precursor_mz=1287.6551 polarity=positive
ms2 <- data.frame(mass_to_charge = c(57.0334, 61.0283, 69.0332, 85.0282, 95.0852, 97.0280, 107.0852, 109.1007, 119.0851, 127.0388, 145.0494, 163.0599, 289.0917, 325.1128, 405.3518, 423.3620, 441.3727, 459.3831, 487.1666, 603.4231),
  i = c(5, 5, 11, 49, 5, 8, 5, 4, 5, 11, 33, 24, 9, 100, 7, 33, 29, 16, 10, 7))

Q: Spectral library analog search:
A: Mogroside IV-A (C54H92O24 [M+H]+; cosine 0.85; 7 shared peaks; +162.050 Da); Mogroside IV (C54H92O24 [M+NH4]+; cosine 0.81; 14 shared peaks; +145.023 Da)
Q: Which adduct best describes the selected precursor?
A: [M+H]+
Q: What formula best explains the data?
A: C60H102O29
Q: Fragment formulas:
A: 325.1128 C12H21O10+; 145.0494 C6H9O4+; 85.0282 C4H5O2+
Q: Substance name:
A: Isomogroside V
Q: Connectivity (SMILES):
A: C1(OCC2OC(OC(CCC(C)C3CCC4(C)C5CC=C6C(CCC(OC7OC(CO)C(OC8OC(CO)C(O)C(O)C8O)C(O)C7O)C6(C)C)C5(C)C(O)CC34C)C(C)(C)O)C(OC3OC(CO)C(O)C(O)C3O)C(O)C2O)OC(CO)C(O)C(O)C1O
Q: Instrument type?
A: Orbitrap ID-X, MSn scans merged into one pseudo-MS2
Q: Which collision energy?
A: merged NCE 15/20/40/60
